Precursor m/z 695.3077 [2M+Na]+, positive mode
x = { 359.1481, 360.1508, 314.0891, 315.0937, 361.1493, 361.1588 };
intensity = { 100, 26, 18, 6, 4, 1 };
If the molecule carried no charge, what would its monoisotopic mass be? 336.1586. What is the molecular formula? C19H20N4O2. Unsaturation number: 12. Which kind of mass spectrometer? Bruker timsTOF Pro 2. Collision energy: 40 eV. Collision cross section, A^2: 244.7.
